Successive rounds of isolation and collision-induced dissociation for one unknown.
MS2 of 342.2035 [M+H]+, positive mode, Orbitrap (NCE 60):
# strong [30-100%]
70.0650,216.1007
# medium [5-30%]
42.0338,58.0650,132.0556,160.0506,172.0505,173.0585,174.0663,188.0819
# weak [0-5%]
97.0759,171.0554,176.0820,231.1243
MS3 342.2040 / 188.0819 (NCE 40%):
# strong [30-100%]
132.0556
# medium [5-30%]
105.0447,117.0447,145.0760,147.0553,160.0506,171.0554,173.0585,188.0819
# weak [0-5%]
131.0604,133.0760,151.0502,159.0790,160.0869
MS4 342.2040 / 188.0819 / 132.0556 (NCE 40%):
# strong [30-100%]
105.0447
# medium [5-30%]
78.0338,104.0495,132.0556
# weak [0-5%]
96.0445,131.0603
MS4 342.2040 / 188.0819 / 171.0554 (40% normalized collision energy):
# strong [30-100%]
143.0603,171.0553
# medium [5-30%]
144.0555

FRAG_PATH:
C17H24N7O+, minus C7H14N4 gives C10H10N3O+, minus C3H4O gives C7H6N3+
C17H24N7O+, minus C7H14N4 gives C10H10N3O+, minus H3N gives C10H7N2O+
Question: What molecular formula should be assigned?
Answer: C17H23N7O
Question: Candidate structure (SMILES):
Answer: CC(C)c1n[nH]c(CN2CCN(c3cccc4[nH]c(=O)[nH]c34)CC2)n1
